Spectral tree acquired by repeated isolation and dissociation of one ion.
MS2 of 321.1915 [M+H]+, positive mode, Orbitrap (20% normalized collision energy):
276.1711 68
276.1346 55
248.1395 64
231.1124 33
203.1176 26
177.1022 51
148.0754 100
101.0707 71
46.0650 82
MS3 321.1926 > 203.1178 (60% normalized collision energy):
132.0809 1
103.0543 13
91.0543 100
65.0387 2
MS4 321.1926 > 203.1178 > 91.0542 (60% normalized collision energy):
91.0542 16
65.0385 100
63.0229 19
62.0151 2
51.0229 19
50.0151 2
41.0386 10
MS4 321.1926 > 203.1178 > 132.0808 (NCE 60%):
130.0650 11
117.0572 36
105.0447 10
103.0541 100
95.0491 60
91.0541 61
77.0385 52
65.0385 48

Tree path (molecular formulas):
C16H25N4O3+ -(C4H10N2O2)-> C12H15N2O+ -(C3H5NO)-> C9H10N+
FORMULA	C16H24N4O3
SMILES	CN(C)C(=O)C(C)NC(=O)CNC(C)(C(N)=O)c1ccccc1
